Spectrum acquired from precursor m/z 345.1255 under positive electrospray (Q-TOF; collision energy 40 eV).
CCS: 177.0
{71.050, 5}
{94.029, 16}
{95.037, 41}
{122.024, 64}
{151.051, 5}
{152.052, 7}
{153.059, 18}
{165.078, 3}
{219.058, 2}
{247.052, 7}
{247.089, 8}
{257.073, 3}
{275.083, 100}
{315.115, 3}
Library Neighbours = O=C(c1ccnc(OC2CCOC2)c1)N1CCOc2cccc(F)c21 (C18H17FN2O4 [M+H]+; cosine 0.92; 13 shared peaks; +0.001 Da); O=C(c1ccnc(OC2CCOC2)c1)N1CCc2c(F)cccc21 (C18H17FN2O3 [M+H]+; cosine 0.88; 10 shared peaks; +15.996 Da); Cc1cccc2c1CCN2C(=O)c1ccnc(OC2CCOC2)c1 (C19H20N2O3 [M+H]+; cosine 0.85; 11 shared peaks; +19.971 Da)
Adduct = [M+H]+
Candidate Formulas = C18H23ClF2S (+1.5 ppm), C18H17FN2O4 (+2.9 ppm), C13H26ClFN2OS2 (+6.7 ppm); 83 CHNOPSFCl formulas within 10 ppm
Formula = C18H17FN2O4
Fragments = 275.083 C14H12FN2O3+, 247.089 C13H12FN2O2+, 247.052 C12H8FN2O3+, 153.059 C8H8FNO+, 95.037 C5H5NO+
Smiles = O=C(c1ccnc(OC2CCOC2)c1)N1CCOc2ccc(F)cc21
